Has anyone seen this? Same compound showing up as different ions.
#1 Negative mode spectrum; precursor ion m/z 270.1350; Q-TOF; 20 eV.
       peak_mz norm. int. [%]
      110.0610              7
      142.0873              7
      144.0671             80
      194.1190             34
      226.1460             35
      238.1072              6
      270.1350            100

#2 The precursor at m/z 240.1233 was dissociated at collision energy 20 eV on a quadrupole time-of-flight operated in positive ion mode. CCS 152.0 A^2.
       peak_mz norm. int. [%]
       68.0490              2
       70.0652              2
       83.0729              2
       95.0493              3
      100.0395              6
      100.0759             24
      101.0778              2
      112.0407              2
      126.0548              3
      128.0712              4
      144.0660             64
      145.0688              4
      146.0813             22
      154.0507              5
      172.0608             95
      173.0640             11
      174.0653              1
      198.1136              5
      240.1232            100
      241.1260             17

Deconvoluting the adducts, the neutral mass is 271.1423 from 270.1350 as [M-H]-; 271.1422 from 240.1233 as [M+H-CH3OH]+.
formula	C13H21NO5
fragments	from the [M+H-CH3OH]+ precursor, 172.0608 C7H10NO4+, 146.0813 C6H12NO3+, 144.0660 C6H10NO3+, 100.0759 C5H10NO+, 100.0395 C4H6NO2+
name	3-methoxy-1-[2-(1-methoxycyclobutyl)acetyl]pyrrolidine-3-carboxylic acid
smiles	COC1(CC(=O)N2CCC(OC)(C(=O)O)C2)CCC1
